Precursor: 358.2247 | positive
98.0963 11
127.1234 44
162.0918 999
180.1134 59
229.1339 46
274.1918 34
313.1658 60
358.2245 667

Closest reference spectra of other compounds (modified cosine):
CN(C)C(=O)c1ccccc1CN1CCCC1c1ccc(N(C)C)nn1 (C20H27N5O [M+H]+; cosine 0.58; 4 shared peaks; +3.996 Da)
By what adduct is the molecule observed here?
[M+H]+
What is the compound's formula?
C19H27N5O2
What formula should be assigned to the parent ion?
C19H28N5O2+
Canonical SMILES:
Cc1nc(CN2CCCC(NC(=O)c3ccccc3CN(C)C)C2)no1
Compound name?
2-[(dimethylamino)methyl]-N-{1-[(5-methyl-1,2,4-oxadiazol-3-yl)methyl]piperidin-3-yl}benzamide
Which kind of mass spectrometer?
Bruker timsTOF Pro 2
Collision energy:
20 eV
Collision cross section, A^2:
189.1
